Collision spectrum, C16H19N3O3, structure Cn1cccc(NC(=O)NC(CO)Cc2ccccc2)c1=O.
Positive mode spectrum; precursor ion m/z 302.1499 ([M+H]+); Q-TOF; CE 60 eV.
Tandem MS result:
82.054 22 C4H6N2+
91.055 41 C7H7+
95.061 24 C5H7N2+
97.078 16 C5H9N2+
98.061 19
107.062 19 C6H7N2+
110.047 15 C5H6N2O+
125.073 100 C6H9N2O+
